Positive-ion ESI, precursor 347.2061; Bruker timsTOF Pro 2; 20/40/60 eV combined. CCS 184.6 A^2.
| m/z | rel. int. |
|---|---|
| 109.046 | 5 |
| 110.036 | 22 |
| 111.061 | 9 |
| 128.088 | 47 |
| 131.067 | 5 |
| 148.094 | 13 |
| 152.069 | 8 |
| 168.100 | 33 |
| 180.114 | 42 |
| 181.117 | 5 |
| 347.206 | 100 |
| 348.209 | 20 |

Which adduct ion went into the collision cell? [M+H]+
Which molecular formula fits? C16H25F3N4O
Formula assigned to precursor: C16H26F3N4O+
Peak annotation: 180.114 C9H14N3O+; 168.100 C7H13F3N+; 152.069 C6H9F3N+; 148.094 C7H12F2N+; 131.067 C7H9F2+; 128.088 C7H11FN+; 110.036 C4H4N3O+
Candidate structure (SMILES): CC(C)CCn1ccc(NC(=O)N2CCC(C(F)(F)F)C2(C)C)n1
Which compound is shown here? 2,2-dimethyl-N-[1-(3-methylbutyl)-1H-pyrazol-3-yl]-3-(trifluoromethyl)pyrrolidine-1-carboxamide
